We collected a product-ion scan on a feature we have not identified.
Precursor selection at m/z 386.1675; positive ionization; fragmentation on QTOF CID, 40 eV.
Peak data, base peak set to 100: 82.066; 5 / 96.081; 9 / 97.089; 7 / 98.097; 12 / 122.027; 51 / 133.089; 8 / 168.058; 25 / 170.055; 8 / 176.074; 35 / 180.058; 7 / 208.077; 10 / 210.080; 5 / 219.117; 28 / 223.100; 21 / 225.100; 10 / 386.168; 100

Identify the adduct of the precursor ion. [M+H]+. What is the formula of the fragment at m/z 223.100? C12H16ClN2+. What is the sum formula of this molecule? C18H28ClN3O2S. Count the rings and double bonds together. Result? 6. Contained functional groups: tertiary amine, aniline nitrogen, sulfonamide, benzene ring, piperidine, piperazine, aryl chloride. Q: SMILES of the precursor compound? Cc1ccc(Cl)cc1N1CCN(CC2CCCN(S(C)(=O)=O)C2)CC1.
